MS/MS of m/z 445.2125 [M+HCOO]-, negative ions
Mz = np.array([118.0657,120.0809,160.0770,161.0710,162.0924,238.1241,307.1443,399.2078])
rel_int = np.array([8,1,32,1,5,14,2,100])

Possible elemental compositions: C26H28N2O2 (-2.0 ppm), C19H33F4O2P (-2.8 ppm), C16H31F3N4O2S (+5.8 ppm); 77 CHNOPSFCl formulas within 10 ppm. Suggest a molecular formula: C26H28N2O2. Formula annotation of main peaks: 399.2078 C26H27N2O2-; 238.1241 C16H16NO-; 162.0924 C10H12NO-; 160.0770 C10H10NO-; 118.0657 C8H8N-. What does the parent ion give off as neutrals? CH2O2 (formic acid from the adduct) to 399.2078. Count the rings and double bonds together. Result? 14. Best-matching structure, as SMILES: CC(=O)Nc1cccc(C(C)N(Cc2ccccc2)C(=O)CCc2ccccc2)c1. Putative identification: N-benzyl-N-[1-(3-acetamidophenyl)ethyl]-3-phenylpropanamide. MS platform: Bruker timsTOF Pro 2. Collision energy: stepped 20/40/60 eV. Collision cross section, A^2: 209.7.
